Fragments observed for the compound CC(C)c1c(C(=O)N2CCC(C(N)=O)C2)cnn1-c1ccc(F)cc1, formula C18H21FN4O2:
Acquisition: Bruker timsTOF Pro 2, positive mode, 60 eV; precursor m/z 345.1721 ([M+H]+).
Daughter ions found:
[95.0297,21%]
[122.0410,33%]
[134.0410,10%]
[148.0569,9%]
[160.0565,9%]
[161.0641,12%]
[162.0720,14%]
[163.0438,11%]
[187.0672,31%]
[189.0460,7%]
[215.0622,100%]
[231.0934,14%]
CCS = 182.5
